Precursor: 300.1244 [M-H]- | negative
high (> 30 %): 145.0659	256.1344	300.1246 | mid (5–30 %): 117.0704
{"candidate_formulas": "C17H19NO4 (+0.9 ppm), C14H20FNO5 (-2.9 ppm), C10H24FN3O2S2 (+7.6 ppm); 32 CHNOPSFCl formulas within 10 ppm", "formula": "C17H19NO4", "neutral_losses": "CO2 (carbon dioxide) to 256.1344", "smiles": "Cc1c(C(=O)N2CCC(C)(C(=O)O)C2)oc2c(C)cccc12", "name": "1-(3,7-dimethyl-1-benzofuran-2-carbonyl)-3-methylpyrrolidine-3-carboxylic acid", "instrument": "Bruker timsTOF Pro 2", "collision_energy": "stepped 20/40/60 eV", "ccs": "250.5"}
